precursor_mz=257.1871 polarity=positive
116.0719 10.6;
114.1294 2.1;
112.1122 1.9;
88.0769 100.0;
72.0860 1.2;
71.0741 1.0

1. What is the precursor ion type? [M+H]+
2. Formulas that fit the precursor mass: C13H24N2O3 (+4.4 ppm), C11H21FN6 (-5.3 ppm), C13H24F4 (-6.2 ppm), C8H22F2N6O (-9.7 ppm)
3. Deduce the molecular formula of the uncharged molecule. C13H24N2O3
4. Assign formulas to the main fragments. 116.0719 C5H10NO2+; 88.0769 C4H10NO+
5. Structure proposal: CC(C(=O)O)N(C)CC(=O)N1C(C)CCCC1C
6. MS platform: Bruker timsTOF Pro 2
7. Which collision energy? 60 eV
8. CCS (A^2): 162.6
